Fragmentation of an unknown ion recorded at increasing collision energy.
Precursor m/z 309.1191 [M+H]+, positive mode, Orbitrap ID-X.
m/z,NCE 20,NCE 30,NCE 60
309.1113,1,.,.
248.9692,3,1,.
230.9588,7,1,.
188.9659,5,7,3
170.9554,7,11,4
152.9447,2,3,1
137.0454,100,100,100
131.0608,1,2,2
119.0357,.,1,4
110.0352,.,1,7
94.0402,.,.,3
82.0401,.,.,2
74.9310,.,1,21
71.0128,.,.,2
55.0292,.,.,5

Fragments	137.0454 C5H5N4O+
Formula	C13H16N4O5
Class	Nucleosides, nucleotides, and analogues > Purine nucleosides
Name	2',3'-O-Isopropylideneinosine
Smiles	CC1(C)OC2C(CO)OC(n3cnc4c(=O)nc[nH]c43)C2O1
